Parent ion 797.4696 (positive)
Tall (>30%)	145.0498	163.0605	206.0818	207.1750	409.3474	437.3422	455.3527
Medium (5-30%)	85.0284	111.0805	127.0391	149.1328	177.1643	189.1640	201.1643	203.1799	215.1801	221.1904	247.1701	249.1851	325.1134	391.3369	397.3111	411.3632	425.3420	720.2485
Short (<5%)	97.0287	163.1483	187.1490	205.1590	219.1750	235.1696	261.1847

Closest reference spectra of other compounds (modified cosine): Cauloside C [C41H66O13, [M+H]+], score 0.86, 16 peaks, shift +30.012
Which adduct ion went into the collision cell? [M+H]+
exact_mass_neutral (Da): 796.4609
Deduce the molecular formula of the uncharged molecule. C42H68O14
Compound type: Prenol lipids / Terpene glycosides
State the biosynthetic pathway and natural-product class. Terpenoids > Triterpenoids
Structural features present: carboxylic acid; alcohol; glycoside
Name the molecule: (3beta,5xi,9xi)-3-{[2-O-(beta-D-Glucopyranosyl)-beta-D-glucopyranosyl]oxy}-23-hydroxyolean-12-en-28-oic acid
Structure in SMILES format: C1CC2(C(=O)O)CCC3(C)C(=CCC4C5(C)CCC(OC6OC(CO)C(O)C(O)C6OC6OC(CO)C(O)C(O)C6O)C(C)(CO)C5CCC43C)C2CC1(C)C
Reference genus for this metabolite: Hedera
Which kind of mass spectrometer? Orbitrap ID-X
Energy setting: 20% (normalized)
